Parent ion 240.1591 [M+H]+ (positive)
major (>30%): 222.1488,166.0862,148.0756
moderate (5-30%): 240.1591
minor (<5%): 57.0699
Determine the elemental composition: C13H21NO3. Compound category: Benzene and substituted derivatives / Benzyl alcohols. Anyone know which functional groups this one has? phenol; alcohol; secondary amine; benzene ring. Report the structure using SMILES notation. CC(C)(C)NCC(O)c1ccc(O)c(CO)c1. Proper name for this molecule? Salbutamol. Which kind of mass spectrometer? Orbitrap ID-X. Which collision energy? NCE 15%.
